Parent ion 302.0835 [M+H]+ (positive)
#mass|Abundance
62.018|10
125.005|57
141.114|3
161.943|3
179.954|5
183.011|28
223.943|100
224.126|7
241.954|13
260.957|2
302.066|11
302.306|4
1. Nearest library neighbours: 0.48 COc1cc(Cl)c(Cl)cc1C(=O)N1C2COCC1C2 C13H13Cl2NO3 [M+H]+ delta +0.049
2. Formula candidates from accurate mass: C11H15F4NO2S (+0.9 ppm), C8H14ClF2N5O3 (+3.0 ppm), C16H15NO3S (-3.5 ppm), C14H14F3NOS (+4.7 ppm); 24 CHNOPSFCl formulas within 5 ppm
3. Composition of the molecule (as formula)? C16H15NO3S
4. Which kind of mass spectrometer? Orbitrap ID-X
5. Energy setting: NCE 15
